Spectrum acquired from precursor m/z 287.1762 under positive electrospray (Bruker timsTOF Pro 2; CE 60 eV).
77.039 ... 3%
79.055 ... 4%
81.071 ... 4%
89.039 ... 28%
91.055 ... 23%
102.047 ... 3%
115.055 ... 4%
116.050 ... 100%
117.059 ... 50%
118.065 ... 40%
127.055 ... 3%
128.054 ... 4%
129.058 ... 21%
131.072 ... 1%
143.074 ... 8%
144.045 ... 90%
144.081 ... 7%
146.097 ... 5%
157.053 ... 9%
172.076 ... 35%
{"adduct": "[M+H]+", "candidate_formulas": "C9H24ClFN6O (+1.8 ppm), C17H22N2O2 (+2.8 ppm), C15H27O3P (-3.0 ppm), C12H20F2N6 (-9.9 ppm); 17 CHNOPSFCl formulas within 10 ppm", "formula": "C17H22N2O2", "smiles": "CCn1cc(C(=O)NC2(CO)CCCC2)c2ccccc21"}
